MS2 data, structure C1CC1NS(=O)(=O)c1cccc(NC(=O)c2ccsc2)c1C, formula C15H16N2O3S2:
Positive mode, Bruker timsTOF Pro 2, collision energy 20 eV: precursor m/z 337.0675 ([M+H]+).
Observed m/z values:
110.9905 5
132.0448 5
180.0119 3
212.0167 3
216.0484 100
218.0481 7
246.0047 9
248.0201 3
264.0151 14
273.1063 3
280.0108 9
337.0682 17
CCS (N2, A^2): 179.8
